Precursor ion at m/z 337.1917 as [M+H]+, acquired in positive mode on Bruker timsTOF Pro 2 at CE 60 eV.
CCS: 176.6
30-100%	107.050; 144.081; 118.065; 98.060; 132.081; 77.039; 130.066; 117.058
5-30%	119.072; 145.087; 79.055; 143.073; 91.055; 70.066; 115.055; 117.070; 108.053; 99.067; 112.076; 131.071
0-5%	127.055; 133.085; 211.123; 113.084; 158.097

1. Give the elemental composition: C21H24N2O2
2. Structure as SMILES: O=C1CCCN1CCC1CN(Cc2cccc(O)c2)c2ccccc21
3. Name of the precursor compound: 1-(2-{1-[(3-hydroxyphenyl)methyl]-2,3-dihydro-1H-indol-3-yl}ethyl)pyrrolidin-2-one
